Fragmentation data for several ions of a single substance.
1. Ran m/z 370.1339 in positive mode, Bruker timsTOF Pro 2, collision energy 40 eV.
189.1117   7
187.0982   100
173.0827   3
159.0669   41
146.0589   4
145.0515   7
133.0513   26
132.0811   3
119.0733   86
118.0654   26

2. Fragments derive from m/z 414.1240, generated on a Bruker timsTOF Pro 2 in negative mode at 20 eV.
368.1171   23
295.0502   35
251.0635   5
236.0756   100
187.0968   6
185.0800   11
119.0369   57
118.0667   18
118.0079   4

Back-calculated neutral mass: 369.1266 from 370.1339 as [M+H]+; 369.1258 from 414.1240 as [M+HCOO]-.
Formula: C18H19N5O2S
Fragments: from the [M+HCOO]- precursor, 368.1171 C18H18N5O2S-, 236.0756 C12H14NO2S-, 119.0369 C5H3N4-, 118.0667 C8H8N-
Smiles: N#Cc1ccc(N2CCCC(S(=O)(=O)N3CCc4ccccc43)C2)nn1
Name: 6-[3-(2,3-dihydro-1H-indole-1-sulfonyl)piperidin-1-yl]pyridazine-3-carbonitrile
